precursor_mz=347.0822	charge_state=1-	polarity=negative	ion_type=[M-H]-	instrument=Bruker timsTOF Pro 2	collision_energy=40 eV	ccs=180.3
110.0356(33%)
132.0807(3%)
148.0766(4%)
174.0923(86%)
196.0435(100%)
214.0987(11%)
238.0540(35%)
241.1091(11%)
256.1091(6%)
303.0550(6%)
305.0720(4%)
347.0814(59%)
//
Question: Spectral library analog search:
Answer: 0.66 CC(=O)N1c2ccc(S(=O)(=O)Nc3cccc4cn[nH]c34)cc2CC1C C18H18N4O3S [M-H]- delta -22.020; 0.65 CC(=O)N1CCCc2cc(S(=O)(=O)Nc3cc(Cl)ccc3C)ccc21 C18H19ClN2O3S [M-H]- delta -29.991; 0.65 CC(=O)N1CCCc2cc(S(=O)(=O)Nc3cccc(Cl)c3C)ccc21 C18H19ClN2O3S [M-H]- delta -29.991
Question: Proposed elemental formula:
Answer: C15H16N4O4S
Question: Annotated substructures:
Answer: amide; sulfonamide; benzene ring
Question: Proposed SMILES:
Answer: CC(=O)N1CCCc2ccc(S(=O)(=O)Nc3ccc(O)nn3)cc21
